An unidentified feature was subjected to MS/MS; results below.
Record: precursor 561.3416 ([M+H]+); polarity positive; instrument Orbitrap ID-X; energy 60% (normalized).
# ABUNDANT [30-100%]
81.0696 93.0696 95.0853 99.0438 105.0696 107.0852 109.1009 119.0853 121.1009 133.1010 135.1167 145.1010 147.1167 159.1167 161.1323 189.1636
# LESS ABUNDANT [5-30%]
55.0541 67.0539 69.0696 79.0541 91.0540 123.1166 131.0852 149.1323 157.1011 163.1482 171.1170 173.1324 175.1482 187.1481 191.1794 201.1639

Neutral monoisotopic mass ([M+H]+): 561.3416 - 1.0073 = 560.3343 Da
Against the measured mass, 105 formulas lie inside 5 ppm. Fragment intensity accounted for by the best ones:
C30H50F2O5S -0.7 ppm, 100%
C26H41FN10O3 -0.7 ppm, 100%
C32H48O8 -1.1 ppm, 100%
C29H40N10O2 +1.3 ppm, 100%
Coverage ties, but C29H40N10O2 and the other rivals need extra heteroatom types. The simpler C32H48O8 is right (-1.1 ppm; RDBE 9).
Peak-by-peak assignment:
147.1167 C11H15+, loss of C21H34O8
135.1167 C10H15+, loss of C22H34O8
133.1010 C10H13+, loss of C22H36O8
121.1009 C9H13+, loss of C23H36O8
119.0853 C9H11+, loss of C23H38O8
107.0852 C8H11+, loss of C24H38O8
95.0853 C7H11+, loss of C25H38O8
Structure: CC12CCC(C3(C)CCC(=O)O3)C1C(OC(C)=O)CC1C3(C)CCC(OC(=O)CC(=O)O)C(C)(C)C3CCC12C (C32H48O8).
Classification: Triterpenoids
